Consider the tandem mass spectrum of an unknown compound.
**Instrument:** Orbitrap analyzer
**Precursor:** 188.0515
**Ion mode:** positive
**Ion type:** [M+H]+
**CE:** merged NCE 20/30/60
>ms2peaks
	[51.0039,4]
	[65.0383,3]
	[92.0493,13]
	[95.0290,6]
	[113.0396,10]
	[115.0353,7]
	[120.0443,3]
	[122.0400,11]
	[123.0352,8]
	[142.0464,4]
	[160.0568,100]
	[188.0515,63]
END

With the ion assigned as [M+H]+, the free molecule has mass 188.0515 - 1.0073 = 187.0442.
Searched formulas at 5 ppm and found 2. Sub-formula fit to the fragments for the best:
C8H7F2NO2 -1.4 ppm, 95%
C11H6FNO +4.7 ppm, 27%
Fragment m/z 160.0568 (C7H8F2NO+) is derivable from C8H7F2NO2 only; C11H6FNO lacks the atoms for it.
Consensus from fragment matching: C8H7F2NO2 (-1.4 ppm error, RDBE 5).
Fragment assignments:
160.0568 C7H8F2NO+, loss of carbon monoxide (CO)
142.0464 C7H6F2N+, loss of formic acid (or H2O + CO) (CH2O2)
122.0400 C7H5FN+, loss of CH3FO2
120.0443 C7H6NO+, loss of CH2F2O
92.0493 C6H6N+, loss of C2H2F2O2
51.0039 CHF2+, loss of C7H7NO2
Substructure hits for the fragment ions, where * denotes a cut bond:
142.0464 *c1cc(C)c(C(F)F)cn1
120.0443 *C(=O)c1cc(C)c(*)cn1
92.0493 *c1cc(C)c(*)cn1
On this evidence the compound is 5-(Difluoromethyl)-4-methylpyridine-2-carboxylic acid (C8H7F2NO2), SMILES Cc1cc(C(=O)O)ncc1C(F)F.
